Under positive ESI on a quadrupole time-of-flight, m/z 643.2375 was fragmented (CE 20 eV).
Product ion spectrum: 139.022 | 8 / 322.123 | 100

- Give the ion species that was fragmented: [2M+H]+
- Provide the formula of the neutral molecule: C15H19N3O3S
- Assign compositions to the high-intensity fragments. 139.022 C7H7OS+
- Which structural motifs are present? amide; methoxy; pyrrolidine; thiophene
- Which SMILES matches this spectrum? COC1CC(c2nc(C)no2)N(C(=O)c2cc(C)sc2C)C1
